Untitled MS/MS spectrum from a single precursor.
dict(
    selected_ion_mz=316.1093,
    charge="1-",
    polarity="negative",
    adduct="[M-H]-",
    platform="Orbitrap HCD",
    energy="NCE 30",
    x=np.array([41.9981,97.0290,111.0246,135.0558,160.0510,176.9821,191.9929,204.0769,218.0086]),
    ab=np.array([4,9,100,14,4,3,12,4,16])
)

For [M-H]- the neutral molecule weighs 316.1093 + 1.0073 = 317.1166.
Formula: C16H16FN3O3, -3.1 ppm, RDBE 10 (one of 26 candidates at 5 ppm).
MS2 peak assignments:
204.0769 C10H10N3O2-, loss of C6H5FO
160.0510 C8H6N3O-, loss of C8H9FO2
135.0558 C7H7N2O-, loss of C9H8FNO2
111.0246 C6H4FO-, loss of C10H11N3O2
41.9981 CNO-, loss of C15H15FN2O2; cyanate
Proposed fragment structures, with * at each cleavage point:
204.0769 *CCNC(=O)Nc1cccc(C(N)=O)c1
135.0558 *Nc1cccc(C(N)=O)c1
111.0246 *Oc1ccc(F)cc1
Best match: c1(C(N)=O)cccc(NC(=O)NCCOc2ccc(F)cc2)c1 [C16H16FN3O3]
